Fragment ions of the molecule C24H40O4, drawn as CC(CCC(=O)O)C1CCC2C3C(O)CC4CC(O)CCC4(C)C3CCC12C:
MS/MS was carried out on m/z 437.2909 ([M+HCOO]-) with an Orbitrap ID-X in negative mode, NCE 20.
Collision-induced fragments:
44.998 14, 371.152 2, 391.284 100, 409.294 2
